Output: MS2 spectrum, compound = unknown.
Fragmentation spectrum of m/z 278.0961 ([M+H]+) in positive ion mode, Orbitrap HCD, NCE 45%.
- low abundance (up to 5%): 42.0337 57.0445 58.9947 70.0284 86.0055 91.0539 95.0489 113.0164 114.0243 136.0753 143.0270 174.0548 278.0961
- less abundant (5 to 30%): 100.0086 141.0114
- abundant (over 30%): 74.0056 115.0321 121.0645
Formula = C13H15N3O2S
Smiles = c1(C(=O)NCc2cccc(OC)c2)cnc(NC)s1
